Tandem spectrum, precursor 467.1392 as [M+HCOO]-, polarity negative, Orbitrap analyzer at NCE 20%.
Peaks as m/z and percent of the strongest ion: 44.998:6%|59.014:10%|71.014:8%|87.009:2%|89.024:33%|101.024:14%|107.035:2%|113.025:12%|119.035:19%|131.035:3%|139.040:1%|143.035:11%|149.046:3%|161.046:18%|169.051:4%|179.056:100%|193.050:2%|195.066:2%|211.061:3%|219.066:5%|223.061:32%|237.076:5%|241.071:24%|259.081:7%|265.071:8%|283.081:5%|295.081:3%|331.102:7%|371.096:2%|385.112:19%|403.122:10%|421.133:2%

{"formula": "C17H26O12", "smiles": "COC(=O)C1=COC(OC2OC(CO)C(O)C(O)C2O)C2C1(O)CC(O)C2(C)O", "name": "Lamiide"}
